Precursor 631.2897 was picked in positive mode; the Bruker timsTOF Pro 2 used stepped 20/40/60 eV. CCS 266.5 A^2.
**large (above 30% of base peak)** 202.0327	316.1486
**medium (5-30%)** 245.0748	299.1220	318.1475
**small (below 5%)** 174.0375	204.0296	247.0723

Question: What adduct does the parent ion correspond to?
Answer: [2M+H]+
Question: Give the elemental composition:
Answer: C17H21N3OS
Question: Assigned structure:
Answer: Cc1nc(-c2ccc(C(=O)N3CCNC(C)(C)C3)cc2)cs1
